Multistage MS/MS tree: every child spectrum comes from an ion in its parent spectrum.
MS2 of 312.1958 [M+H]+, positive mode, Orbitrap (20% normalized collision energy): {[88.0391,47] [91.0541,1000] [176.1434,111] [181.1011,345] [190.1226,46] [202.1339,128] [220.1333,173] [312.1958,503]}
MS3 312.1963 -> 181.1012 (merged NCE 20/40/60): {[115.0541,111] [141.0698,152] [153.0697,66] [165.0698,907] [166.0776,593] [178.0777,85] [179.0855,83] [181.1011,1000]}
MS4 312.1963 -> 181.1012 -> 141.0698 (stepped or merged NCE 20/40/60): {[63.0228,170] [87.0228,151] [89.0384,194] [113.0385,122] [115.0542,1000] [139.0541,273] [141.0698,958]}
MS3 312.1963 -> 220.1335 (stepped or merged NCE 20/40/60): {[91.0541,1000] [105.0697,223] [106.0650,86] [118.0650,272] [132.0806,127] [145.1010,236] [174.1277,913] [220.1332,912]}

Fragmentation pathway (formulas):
C20H26NO2+ -(C6H13NO2)-> C14H13+ -(C3H4)-> C11H9+
C20H26NO2+ -(C7H8)-> C13H18NO2+
1. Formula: C20H25NO2
2. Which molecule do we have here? N,N-dibenzylleucine
3. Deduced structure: CC(C)CC(C(=O)O)N(Cc1ccccc1)Cc1ccccc1
